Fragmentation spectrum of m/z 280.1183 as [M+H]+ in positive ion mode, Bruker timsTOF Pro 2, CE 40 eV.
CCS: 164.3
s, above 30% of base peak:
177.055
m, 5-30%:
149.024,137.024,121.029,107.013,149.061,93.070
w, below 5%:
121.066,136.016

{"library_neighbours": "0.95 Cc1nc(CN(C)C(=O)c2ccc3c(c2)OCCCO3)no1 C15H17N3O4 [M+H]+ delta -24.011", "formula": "C14H17NO5", "smiles": "COC(=O)CCNC(=O)c1ccc2c(c1)OCCCO2"}
